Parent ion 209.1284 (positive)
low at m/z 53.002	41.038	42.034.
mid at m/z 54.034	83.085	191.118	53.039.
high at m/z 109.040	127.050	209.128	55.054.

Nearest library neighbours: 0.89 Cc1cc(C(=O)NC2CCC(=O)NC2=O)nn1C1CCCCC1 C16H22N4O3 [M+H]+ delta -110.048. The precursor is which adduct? [M+H]+. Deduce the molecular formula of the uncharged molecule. C11H16N2O2. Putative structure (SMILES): C1CCCCC1n1nc(C(=O)O)cc1C. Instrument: Orbitrap ID-X, MSn scans merged into one pseudo-MS2. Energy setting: NCE 20/30/40/45/60 merged.
